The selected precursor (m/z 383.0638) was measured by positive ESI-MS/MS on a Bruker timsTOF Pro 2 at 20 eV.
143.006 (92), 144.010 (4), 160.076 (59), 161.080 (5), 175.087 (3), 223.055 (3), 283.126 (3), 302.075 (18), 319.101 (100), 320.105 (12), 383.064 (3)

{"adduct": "[M+H]+", "neutral_mass": "382.0554", "candidate_formulas": "C17H16ClFN2O3S (+2.9 ppm), C15H13ClF2N6S (-3.6 ppm), C14H20ClFN2O3S2 (-5.9 ppm); 202 CHNOPSFCl formulas within 10 ppm", "formula": "C17H16ClFN2O3S", "rdbe": "10", "groups": "lactam; sulfonamide; benzene ring; aryl fluoride; aryl chloride", "smiles": "O=C1Cc2ccccc2N1CCNS(=O)(=O)Cc1cc(Cl)ccc1F"}
